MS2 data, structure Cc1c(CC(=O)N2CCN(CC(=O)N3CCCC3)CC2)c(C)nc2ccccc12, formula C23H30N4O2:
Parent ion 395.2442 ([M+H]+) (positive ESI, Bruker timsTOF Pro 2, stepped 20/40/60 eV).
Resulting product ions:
99.092 : 114
170.097 : 363
172.112 : 24
198.092 : 252
198.161 : 46
296.176 : 176
377.235 : 66
395.246 : 999
CCS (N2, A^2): 202.0
